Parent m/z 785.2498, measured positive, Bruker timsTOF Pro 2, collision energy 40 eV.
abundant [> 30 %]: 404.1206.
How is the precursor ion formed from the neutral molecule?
[2M+Na]+
What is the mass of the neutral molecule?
381.1300
Determine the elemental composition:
C18H18F3N3O3
What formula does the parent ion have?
C36H36F6N6NaO6+
Double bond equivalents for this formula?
10
